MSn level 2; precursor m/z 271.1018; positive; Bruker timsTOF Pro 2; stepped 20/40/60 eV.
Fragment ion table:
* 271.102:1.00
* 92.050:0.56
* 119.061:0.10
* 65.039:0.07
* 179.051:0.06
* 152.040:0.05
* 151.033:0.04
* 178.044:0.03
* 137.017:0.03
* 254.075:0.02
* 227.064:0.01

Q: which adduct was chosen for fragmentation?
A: [M+H]+
Q: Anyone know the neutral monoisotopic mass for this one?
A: 270.0939
Q: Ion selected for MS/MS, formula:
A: C14H15N4S+
Q: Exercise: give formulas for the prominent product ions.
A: 179.051 C8H9N3S+; 178.044 C8H8N3S+; 151.033 C7H7N2S+; 92.050 C6H6N+
Q: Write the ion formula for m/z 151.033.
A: C7H7N2S+
Q: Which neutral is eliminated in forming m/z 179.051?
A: C6H6N
Q: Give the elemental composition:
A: C14H14N4S
Q: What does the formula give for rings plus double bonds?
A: 10
Q: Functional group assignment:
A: aniline nitrogen, pyridine, thiophene, pyrimidine
Q: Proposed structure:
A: c12c(NCc3cccnc3)ncnc1sc(C)c2C
